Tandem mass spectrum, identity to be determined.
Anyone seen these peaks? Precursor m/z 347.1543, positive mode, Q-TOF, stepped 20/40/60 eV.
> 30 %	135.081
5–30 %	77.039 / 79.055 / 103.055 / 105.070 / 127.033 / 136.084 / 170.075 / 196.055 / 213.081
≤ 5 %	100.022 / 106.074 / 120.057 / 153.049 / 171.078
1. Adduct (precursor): [M+H]+
2. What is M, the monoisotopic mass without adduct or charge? 346.1463
3. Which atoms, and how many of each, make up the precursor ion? C17H23N4O2S+
4. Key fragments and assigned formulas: 213.081 C8H13N4OS+, 196.055 C8H10N3OS+, 170.075 C7H12N3S+, 135.081 C9H11O+, 127.033 C5H7N2S+, 105.070 C8H9+, 103.055 C8H7+, 79.055 C6H7+
5. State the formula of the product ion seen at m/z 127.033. C5H7N2S+
6. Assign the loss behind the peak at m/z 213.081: C9H10O
7. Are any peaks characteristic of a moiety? 77.039 = phenyl
8. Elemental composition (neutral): C17H22N4O2S
9. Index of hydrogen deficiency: 9
10. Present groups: methoxy, aniline nitrogen, urea, benzene ring, piperazine, thiazole
11. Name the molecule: N-[1-(2-methoxyphenyl)ethyl]-4-(1,3-thiazol-2-yl)piperazine-1-carboxamide
12. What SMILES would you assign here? COc1ccccc1C(C)NC(=O)N1CCN(c2nccs2)CC1
